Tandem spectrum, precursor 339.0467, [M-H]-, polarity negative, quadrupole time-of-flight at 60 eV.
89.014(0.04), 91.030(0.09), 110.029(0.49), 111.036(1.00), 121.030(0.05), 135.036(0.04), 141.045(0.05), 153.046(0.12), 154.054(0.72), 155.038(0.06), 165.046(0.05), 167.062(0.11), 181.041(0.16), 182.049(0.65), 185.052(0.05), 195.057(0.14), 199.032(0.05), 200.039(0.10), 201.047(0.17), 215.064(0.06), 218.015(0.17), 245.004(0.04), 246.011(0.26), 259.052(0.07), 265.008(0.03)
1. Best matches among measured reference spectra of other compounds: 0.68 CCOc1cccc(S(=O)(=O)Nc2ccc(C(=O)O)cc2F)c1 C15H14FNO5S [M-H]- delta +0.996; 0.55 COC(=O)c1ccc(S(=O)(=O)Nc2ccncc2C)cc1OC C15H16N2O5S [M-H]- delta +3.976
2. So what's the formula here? C14H13FN2O5S
3. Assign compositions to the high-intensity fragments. 246.011 C11H6N2O3S-, 111.036 C5H4FN2-, 91.030 C5H3N2-, 89.014 C5HN2-
4. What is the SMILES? c1c(S(=O)(=O)Nc2ccncc2F)ccc(C(=O)OC)c1OC
